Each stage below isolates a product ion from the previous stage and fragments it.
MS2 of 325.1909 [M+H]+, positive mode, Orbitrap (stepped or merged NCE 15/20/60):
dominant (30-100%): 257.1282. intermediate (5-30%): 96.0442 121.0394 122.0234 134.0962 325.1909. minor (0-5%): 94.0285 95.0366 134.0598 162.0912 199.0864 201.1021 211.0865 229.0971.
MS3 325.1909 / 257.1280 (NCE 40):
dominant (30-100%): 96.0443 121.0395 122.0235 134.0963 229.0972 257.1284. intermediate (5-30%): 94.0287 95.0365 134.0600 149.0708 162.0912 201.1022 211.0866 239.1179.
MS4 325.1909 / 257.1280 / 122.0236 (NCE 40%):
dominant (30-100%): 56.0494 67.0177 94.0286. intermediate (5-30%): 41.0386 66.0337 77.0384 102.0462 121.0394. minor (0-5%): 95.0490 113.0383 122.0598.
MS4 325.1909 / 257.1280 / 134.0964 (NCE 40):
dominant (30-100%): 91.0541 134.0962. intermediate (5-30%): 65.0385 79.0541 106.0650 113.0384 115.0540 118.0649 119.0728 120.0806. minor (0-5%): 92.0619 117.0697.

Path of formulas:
C20H25N2O2+, minus C5H8 gives C15H17N2O2+, minus C9H13N gives C6H4NO2+
C20H25N2O2+, minus C5H8 gives C15H17N2O2+, minus C6H5NO2 gives C9H12N+
{"formula": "C20H24N2O2", "smiles": "CCN(C(=O)c1ccnc(OC2CCCC2)c1)c1ccccc1C"}
